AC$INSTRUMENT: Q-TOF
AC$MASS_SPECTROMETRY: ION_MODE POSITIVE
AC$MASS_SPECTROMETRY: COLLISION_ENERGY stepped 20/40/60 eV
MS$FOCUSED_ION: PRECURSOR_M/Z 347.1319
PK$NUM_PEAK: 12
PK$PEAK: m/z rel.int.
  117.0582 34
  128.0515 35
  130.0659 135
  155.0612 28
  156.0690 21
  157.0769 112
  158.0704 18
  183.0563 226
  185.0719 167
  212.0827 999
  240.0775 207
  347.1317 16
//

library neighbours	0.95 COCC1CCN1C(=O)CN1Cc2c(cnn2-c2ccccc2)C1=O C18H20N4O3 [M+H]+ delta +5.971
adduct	[M+H]+
neutral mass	346.1241
formula	C17H16F2N4O2
fragments	240.0775 C13H10N3O2+; 185.0719 C8H10FN2O2+; 183.0563 C8H8FN2O2+; 157.0769 C7H10FN2O+; 130.0659 C6H9FNO+
groups	amide, lactam, benzene ring, pyrazole
smiles	O=C(CN1Cc2c(cnn2-c2ccccc2)C1=O)N1CC(C(F)F)C1
